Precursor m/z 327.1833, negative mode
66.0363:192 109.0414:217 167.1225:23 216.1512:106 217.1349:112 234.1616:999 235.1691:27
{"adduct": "[M-H]-", "candidate_formulas": "C15H25FN4O3 (-1.5 ppm), C18H24N4O2 (+2.0 ppm), C15H28ClF3N2 (+3.9 ppm), C11H21FN10O (+6.7 ppm); 29 CHNOPSFCl formulas within 10 ppm", "formula": "C18H24N4O2", "groups": "amide", "name": "N-{1-cyclohexyl-2-[(1H-pyrrol-2-yl)formamido]ethyl}-1H-pyrrole-2-carboxamide", "smiles": "O=C(NCC(NC(=O)c1ccc[nH]1)C1CCCCC1)c1ccc[nH]1", "instrument": "Bruker timsTOF Pro 2", "collision_energy": "40 eV", "ccs": "180.8"}
